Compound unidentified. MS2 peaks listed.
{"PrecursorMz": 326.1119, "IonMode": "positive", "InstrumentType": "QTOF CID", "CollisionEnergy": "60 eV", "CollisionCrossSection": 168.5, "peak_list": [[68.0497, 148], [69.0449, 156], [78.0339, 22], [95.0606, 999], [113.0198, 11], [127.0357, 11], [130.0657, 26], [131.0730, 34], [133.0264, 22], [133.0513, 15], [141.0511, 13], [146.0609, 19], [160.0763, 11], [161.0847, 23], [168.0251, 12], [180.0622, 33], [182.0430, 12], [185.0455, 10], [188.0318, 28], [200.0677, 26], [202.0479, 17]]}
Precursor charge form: [M+H]+
What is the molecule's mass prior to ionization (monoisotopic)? 325.1038
Which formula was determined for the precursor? C15H15F3N3O2+
Fragmentation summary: 95.0606 C5H7N2+, 69.0449 C3H5N2+, 68.0497 C4H6N+
Calculated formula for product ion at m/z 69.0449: C3H5N2+
The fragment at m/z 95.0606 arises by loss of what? C10H8F3NO2
Top-ranked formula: C15H14F3N3O2
Rings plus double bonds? 9
Present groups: amide; benzene ring; pyrazole; trifluoromethyl
Best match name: 2-(1H-pyrazol-1-yl)-1-[8-(trifluoromethyl)-3,4-dihydro-2H-1,4-benzoxazin-4-yl]propan-1-one
Putative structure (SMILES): c1(C(F)(F)F)cccc2c1OCCN2C(=O)C(C)n1cccn1
